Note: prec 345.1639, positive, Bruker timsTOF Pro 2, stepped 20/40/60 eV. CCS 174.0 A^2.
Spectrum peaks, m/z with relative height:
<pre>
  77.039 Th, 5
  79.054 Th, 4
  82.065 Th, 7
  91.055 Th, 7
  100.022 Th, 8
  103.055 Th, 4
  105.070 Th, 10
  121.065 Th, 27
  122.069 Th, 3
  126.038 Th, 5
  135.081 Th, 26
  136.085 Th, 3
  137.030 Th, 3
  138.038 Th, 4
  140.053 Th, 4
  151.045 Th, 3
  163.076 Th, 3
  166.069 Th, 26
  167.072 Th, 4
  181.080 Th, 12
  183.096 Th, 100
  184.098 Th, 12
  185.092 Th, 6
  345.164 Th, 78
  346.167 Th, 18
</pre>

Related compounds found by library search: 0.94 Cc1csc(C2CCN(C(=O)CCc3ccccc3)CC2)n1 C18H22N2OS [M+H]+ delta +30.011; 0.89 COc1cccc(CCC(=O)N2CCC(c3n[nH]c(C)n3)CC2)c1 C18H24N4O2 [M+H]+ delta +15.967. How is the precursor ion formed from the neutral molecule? [M+H]+. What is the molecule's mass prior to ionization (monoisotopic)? 344.1558. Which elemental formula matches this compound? C19H24N2O2S. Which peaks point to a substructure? 91.055 = benzyl/tropylium, 77.039 = phenyl. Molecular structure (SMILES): COc1cccc(CCC(=O)N2CCC(c3nc(C)cs3)CC2)c1.
